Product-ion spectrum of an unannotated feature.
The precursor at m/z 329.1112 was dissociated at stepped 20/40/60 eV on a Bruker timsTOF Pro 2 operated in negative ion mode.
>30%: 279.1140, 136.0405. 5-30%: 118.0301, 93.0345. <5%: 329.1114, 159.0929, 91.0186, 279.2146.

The [M-H]- assignment implies a neutral mass of 329.1112 + 1.0073 = 330.1185 Da.
65 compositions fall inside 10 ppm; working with C18H16F2N2O2 (+1.5 ppm; RDBE 11).
Here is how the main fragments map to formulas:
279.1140 C17H15N2O2-, loss of CF2
136.0405 C7H6NO2-, loss of C11H9F2N
118.0301 C7H4NO-, loss of C11H11F2NO
93.0345 C6H5O-, loss of C12H10F2N2O
Fragment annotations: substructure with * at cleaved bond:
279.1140 *Oc1ccccc1C(=O)NCCc1c[nH]c2ccccc12
136.0405 *NC(=O)c1ccccc1O*
118.0301 *NC(=O)c1ccccc1*
93.0345 *Oc1ccccc1*
Structure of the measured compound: 2-(difluoromethoxy)-N-[2-(1H-indol-3-yl)ethyl]benzamide, C18H16F2N2O2, O=C(NCCc1c[nH]c2ccccc12)c1ccccc1OC(F)F.
